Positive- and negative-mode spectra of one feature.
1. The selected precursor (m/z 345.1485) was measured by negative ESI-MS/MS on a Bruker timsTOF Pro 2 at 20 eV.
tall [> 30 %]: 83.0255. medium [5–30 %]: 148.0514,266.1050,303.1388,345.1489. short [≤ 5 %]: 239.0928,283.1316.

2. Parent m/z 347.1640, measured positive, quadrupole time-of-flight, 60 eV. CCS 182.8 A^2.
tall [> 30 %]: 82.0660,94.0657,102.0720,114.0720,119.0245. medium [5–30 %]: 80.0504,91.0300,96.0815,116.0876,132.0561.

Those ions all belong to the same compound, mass 346.1558 from 345.1485 as [M-H]-, 346.1567 from 347.1640 as [M+H]+.
Q: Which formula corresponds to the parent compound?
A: C16H19FN6O2
Q: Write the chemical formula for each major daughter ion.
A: from the [M+H]+ precursor, 119.0245 C6H3N2O+, 114.0720 C6H9FN+, 102.0720 C5H9FN+, 96.0815 C6H10N+, 82.0660 C5H8N+
Q: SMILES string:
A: Cc1nc(CN2CC(F)CC2CN(C)C(=O)c2cc(C#N)c[nH]2)no1
